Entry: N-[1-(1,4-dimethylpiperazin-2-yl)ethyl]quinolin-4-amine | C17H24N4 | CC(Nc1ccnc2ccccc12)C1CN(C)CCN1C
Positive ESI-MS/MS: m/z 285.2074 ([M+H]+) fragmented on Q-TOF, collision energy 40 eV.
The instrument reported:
98.096/100 [C6H12N+],84.080/73 [C5H10N+],141.139/43 [C8H17N2+],96.081/34 [C6H10N+],130.065/32 [C9H8N+],113.107/29 [C6H13N2+],72.081/28 [C4H10N+],112.099/27 [C6H12N2+],70.065/20 [C4H8N+],173.107/17 [C11H13N2+],110.096/12 [C7H12N+],83.072/11 [C5H9N+],82.065/11 [C5H8N+],126.115/7 [C7H14N2+],171.092/7 [C11H11N2+],97.076/6 [C5H9N2+]
CCS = 166.1
